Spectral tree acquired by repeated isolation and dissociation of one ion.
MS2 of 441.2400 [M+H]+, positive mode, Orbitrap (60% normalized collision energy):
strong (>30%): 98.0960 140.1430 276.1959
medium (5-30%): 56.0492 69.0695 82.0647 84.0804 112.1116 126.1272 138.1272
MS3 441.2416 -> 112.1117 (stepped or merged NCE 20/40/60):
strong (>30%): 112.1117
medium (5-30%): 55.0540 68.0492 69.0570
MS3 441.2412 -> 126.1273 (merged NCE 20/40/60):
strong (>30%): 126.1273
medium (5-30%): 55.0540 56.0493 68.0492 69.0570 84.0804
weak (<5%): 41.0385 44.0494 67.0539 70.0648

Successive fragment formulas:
C22H37N2O5S+ -(C15H23NO5S)-> C7H14N+
C22H37N2O5S+ -(C14H21NO5S)-> C8H16N+
Neutral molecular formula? C22H36N2O5S. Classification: Amino acids, peptides, and analogues. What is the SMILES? CCCCS(=O)(=O)NC(Cc1ccc(OCCCCC2CCNCC2)cc1)C(=O)O. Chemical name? tirofiban.
